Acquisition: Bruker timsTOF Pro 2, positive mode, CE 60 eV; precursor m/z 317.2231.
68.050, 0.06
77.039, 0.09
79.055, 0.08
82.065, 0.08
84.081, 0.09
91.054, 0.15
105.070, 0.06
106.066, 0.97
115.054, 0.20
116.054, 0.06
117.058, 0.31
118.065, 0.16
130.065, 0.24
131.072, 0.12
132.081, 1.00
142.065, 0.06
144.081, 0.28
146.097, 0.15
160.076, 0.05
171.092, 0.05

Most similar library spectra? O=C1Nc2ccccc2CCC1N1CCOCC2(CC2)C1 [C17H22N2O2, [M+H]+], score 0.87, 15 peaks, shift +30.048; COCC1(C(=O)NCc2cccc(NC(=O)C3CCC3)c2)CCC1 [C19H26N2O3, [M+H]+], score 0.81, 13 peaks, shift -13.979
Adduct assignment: [M+H]+
Q: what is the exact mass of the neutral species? 316.2151
Which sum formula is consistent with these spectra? C19H28N2O2
What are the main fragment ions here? 144.081 C10H10N+; 132.081 C9H10N+; 130.065 C9H8N+; 117.058 C8H7N+; 106.066 C7H8N+
Informative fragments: 91.054 = benzyl/tropylium, 84.081 = tetrahydropyridinium (piperidine type), 77.039 = phenyl
Double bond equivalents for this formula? 7
Identify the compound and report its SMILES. CC(C)COC1CCN(C2CCc3ccccc3NC2=O)CC1
